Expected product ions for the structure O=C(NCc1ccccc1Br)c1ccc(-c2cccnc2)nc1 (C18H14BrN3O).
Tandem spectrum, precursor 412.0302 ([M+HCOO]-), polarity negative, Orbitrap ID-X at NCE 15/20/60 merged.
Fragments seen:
44.9976:0.11  78.9182:1.00  155.0606:0.12  366.0245:0.82
